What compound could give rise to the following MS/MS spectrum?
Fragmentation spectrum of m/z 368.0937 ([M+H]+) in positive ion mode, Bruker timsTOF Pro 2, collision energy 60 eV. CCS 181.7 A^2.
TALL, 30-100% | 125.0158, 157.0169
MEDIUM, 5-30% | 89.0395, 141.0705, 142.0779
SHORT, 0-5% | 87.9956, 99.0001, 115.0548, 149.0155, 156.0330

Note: [M+H]+ assumed; M = 368.0937 - 1.0073 = 367.0864 Da.
Taking C17H19Cl2N3O2 from the 127 candidates at 10 ppm (+2.7 ppm error, RDBE 9).
Product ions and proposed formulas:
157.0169 C6H6ClN2O+, loss of C11H14ClNO
156.0330 C6H7ClN3+, loss of C11H13ClO2
142.0779 C11H10+, loss of C6H10Cl2N3O2
141.0705 C11H9+, loss of C6H11Cl2N3O2
125.0158 C7H6Cl+, loss of C10H14ClN3O2; chlorobenzyl
89.0395 C7H5+, loss of C10H15Cl2N3O2
Fragment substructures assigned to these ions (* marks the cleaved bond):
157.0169 *C(=O)c1nn(C)c(C)c1Cl
125.0158 *Cc1ccc(Cl)cc1
89.0395 *Cc1ccc(*)cc1
It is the C17H19Cl2N3O2 compound drawn as n1(C)nc(C(=O)NC2(Cc3ccc(Cl)cc3)CCOC2)c(Cl)c1C.
